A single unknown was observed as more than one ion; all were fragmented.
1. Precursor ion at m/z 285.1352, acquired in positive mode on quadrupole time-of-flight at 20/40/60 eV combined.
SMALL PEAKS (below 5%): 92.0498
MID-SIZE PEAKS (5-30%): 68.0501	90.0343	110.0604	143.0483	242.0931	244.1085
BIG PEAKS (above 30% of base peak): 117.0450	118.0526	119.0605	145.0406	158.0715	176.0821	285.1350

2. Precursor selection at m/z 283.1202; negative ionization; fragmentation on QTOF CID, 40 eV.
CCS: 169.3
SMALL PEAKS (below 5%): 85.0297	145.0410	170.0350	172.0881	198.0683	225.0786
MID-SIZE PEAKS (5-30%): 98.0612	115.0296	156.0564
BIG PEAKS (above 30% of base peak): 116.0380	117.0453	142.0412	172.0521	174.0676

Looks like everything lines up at 284.1279 from 285.1352 as [M+H]+, 284.1275 from 283.1202 as [M-H]- neutral.
Q: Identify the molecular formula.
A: C15H16N4O2
Q: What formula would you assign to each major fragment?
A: from the [M-H]- precursor, 174.0676 C9H8N3O-; 172.0521 C9H6N3O-; 142.0412 C8H4N3-; 117.0453 C7H5N2-; 116.0380 C7H4N2-
Q: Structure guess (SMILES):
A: Cc1noc(C)c1CN(C)C(=O)c1ccc2[nH]cnc2c1
Q: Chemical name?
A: N-[(3,5-dimethyl-1,2-oxazol-4-yl)methyl]-N-methyl-1H-1,3-benzodiazole-5-carboxamide
